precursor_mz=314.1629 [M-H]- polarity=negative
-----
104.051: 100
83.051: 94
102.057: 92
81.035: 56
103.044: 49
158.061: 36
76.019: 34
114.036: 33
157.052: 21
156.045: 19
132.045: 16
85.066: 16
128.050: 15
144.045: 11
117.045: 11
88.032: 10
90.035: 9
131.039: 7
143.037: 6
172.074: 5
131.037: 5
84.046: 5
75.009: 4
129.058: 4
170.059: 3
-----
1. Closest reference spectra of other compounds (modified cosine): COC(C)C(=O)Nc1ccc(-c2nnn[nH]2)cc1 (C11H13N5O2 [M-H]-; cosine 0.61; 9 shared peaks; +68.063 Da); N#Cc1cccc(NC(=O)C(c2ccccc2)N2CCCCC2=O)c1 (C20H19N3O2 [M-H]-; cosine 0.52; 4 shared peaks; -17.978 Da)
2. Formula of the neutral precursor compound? C16H21N5O2
3. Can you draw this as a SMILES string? CCC(OC1CCCC1)C(=O)Nc1ccc(-c2nnn[nH]2)cc1
4. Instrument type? Bruker timsTOF Pro 2
5. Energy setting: 60 eV
6. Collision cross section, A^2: 190.8
